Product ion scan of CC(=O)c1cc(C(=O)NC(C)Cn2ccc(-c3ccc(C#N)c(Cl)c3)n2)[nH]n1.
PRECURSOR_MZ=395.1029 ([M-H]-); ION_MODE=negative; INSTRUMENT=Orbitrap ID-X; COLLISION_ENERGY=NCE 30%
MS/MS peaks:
**+++ (> 30 %)** 202.018 [C10H5ClN3-]
**++ (5–30 %)** 109.041 [C5H5N2O-]; 192.078 [C9H10N3O2-]; 395.102 [C19H16ClN6O2-]
